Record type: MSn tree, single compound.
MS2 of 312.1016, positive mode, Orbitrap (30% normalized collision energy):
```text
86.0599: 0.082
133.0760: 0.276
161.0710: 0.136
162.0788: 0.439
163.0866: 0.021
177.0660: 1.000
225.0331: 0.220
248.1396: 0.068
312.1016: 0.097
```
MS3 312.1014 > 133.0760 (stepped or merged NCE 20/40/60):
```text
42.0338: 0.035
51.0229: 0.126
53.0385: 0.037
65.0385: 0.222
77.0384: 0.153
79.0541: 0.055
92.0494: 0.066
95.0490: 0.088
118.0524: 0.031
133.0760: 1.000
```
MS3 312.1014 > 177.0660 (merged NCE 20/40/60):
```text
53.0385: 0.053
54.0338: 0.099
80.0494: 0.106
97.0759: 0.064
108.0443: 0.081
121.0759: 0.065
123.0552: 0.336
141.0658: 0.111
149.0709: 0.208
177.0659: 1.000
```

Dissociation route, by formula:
C13H18N3O4S+ -(C5H9NO4S)-> C8H9N2+
Q: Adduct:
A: [M+H]+
Q: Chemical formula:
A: C13H17N3O4S
Q: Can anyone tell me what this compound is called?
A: 4-{[5-(3,4-DIMETHYL-1H-PYRAZOL-5-YL)FURAN-2-YL]SULFONYL}MORPHOLINE
Q: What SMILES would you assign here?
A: C1COCCN1S(=O)(=O)c1ccc(-c2n[nH]c(C)c2C)o1
